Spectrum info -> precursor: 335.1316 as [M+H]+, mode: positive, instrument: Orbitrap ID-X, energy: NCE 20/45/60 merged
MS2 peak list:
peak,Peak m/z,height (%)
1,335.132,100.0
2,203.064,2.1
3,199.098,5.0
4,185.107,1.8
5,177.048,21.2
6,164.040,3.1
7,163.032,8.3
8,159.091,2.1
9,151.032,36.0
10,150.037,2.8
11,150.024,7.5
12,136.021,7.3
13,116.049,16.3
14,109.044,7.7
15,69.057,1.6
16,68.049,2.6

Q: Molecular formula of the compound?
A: C19H18N4S
Q: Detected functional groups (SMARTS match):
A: tertiary amine; aniline nitrogen; nitrile; benzene ring; piperazine; thiazole
Q: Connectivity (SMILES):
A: N#Cc1ccc(CN2CCN(c3nc4ccccc4s3)CC2)cc1
